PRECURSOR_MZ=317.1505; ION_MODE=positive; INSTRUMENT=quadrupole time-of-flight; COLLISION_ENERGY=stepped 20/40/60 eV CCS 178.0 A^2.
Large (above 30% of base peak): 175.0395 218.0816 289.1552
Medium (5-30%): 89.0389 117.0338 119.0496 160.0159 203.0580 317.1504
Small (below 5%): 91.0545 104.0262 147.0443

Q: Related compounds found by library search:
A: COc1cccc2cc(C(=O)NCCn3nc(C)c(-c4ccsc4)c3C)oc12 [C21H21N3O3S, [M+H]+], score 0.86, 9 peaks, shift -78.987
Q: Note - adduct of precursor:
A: [M+H]+
Q: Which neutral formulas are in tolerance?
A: C10H20N8O2S (+0.7 ppm), C20H19F3 (-2.1 ppm), C17H20N2O4 (+2.9 ppm), C14H24N2O4S (-7.8 ppm); 46 CHNOPSFCl formulas within 10 ppm
Q: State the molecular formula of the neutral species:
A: C17H20N2O4
Q: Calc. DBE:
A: 9
Q: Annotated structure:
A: CCCC1C(=O)NCCN1C(=O)c1cc2cccc(OC)c2o1
